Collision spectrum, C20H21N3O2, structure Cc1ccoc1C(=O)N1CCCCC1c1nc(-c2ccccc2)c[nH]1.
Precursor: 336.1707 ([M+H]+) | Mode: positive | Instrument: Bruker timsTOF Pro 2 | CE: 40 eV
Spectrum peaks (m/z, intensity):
109.0289=100%
211.1236=38%
254.1295=18%
157.0766=10%
183.0920=10%
118.0657=7%
184.0997=7%
145.0764=5%
209.1078=3%
195.0922=3%
336.1710=3%
198.1160=2%
Collision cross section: 183.7
